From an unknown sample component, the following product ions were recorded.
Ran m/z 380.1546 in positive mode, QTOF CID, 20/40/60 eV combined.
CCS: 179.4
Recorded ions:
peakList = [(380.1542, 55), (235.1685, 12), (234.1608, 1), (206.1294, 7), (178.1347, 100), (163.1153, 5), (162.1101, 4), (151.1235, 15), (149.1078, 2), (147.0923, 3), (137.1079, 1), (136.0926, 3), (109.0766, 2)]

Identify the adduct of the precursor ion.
[M+H]+
What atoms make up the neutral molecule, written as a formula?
C19H23ClFN3O2
Substructure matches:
amide, benzene ring, imidazole, aryl fluoride, aryl chloride
Structure, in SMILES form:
CC(Oc1ccc(F)cc1Cl)C(=O)N1CCc2c(nc(C(C)C)n2C)C1
